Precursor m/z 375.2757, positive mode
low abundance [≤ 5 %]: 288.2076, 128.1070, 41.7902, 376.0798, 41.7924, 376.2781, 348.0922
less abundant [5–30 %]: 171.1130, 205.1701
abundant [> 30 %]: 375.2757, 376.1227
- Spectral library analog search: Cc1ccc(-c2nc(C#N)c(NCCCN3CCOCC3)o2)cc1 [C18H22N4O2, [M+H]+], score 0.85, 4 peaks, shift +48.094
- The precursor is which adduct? [M+H]+
- What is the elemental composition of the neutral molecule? C21H34N4O2
- Structural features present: tertiary amine; nitrile; morpholine
- SMILES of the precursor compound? CCCCC1CCC(c2nc(C#N)c(NCCCN3CCOCC3)o2)CC1
- MS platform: Orbitrap ID-X
- Which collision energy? NCE 20%
